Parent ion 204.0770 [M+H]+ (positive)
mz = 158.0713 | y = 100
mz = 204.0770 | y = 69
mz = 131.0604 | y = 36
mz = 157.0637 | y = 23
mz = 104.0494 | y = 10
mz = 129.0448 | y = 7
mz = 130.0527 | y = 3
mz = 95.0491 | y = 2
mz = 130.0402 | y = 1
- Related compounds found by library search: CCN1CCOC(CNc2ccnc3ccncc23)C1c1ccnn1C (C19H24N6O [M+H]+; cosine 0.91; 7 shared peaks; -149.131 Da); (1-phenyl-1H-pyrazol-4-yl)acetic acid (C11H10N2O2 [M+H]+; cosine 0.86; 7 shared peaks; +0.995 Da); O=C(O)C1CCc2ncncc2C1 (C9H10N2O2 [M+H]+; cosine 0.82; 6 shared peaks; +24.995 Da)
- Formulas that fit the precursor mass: C10H9N3O2 (+1.2 ppm), C5H12F3N3S (-3.3 ppm), C7H13ClF3N (+4.2 ppm), C7H10FN3O3 (-4.4 ppm)
- Formula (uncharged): C10H9N3O2
- Losses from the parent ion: CH2O2 (formic acid (or H2O + CO)) to 158.0713, C2H5NO2 (glycine) to 129.0448
- Detected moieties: carboxylic acid, benzene ring, pyrimidine
- Compound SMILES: O=C(O)CNc1ncnc2ccccc12
- Instrument: Orbitrap ID-X
- Collision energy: NCE 20/30/45/60 merged
